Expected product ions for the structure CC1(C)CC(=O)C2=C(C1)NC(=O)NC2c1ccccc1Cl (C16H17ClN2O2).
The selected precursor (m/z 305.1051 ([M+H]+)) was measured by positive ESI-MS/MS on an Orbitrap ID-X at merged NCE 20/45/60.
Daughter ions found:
94.0288 / 3%
96.0080 / 4%
108.0681 / 4%
137.0346 / 65%
142.0652 / 4%
170.0602 / 23%
193.0972 / 89%
196.0758 / 2%
208.1122 / 8%
209.0963 / 5%
226.1228 / 39%
305.1053 / 100%
